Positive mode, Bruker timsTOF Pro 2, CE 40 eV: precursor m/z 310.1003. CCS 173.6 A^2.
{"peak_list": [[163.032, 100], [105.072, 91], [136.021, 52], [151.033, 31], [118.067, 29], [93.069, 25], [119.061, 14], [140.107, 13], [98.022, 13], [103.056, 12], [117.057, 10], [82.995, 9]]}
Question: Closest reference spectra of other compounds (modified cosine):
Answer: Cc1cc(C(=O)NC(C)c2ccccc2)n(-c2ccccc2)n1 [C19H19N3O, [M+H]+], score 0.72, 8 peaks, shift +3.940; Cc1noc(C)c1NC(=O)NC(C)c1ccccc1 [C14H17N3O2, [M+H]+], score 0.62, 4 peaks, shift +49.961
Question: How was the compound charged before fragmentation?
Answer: [M+H-CH3OH]+
Question: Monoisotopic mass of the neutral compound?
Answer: 341.1198
Question: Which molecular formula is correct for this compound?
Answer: C18H19N3O2S
Question: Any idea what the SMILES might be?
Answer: COCc1ccccc1CNC(=O)Cn1ccc(-c2ccsc2)n1
Question: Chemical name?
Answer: N-{[2-(methoxymethyl)phenyl]methyl}-2-[3-(thiophen-3-yl)-1H-pyrazol-1-yl]acetamide
